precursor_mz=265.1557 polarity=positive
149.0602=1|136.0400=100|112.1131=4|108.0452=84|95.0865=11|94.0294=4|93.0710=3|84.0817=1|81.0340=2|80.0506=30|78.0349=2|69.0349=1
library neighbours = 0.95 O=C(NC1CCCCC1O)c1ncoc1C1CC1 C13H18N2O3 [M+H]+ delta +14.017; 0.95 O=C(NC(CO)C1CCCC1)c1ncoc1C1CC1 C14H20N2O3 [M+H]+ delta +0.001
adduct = [M+H]+
neutral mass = 264.1474
formula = C14H20N2O3
precursor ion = C14H21N2O3+
rdbe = 6
groups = amide; alcohol; pyrrolidine
smiles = CCC1(CO)CCCN1C(=O)c1ncoc1C1CC1
instrument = Bruker timsTOF Pro 2
collision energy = 40 eV
